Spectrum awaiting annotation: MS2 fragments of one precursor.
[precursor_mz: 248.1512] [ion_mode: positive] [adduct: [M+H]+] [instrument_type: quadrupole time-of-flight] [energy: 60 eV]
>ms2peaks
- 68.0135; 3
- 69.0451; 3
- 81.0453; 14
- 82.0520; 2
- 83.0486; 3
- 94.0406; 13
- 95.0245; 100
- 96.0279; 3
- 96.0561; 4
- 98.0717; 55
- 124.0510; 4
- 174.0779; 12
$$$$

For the [M+H]+ case the neutral comes to 248.1512 - 1.0073 = 247.1439 Da.
7 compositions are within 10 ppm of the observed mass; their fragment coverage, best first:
C12H17N5O +2.5 ppm, 99%
C9H18FN5O2 -2.1 ppm, 45%
C10H22N3O2P -4.2 ppm, 45%
Best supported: C12H17N5O, mass error +2.5 ppm, RDBE 7.
Which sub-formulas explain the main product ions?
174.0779 C8H8N5+, loss of C4H10O
124.0510 C5H6N3O+, loss of C7H12N2
98.0717 C4H8N3+, loss of C8H10N2O
96.0561 C4H6N3+, loss of C8H12N2O
95.0245 C4H3N2O+, loss of C8H15N3
94.0406 C4H4N3+, loss of C8H14N2O
81.0453 C4H5N2+, loss of C8H13N3O
69.0451 C3H5N2+, loss of C9H13N3O
Portions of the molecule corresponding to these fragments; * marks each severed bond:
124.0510 *C(=O)Nc1cc(C)n(*)n1
98.0717 *Nc1cc(C)n(*)n1
96.0561 *Nc1cc(C)n(*)n1
95.0245 *C(=O)c1cn[nH]c1
Best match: CCC(C)n1nc(NC(=O)c2cn[nH]c2)cc1C [C12H17N5O]
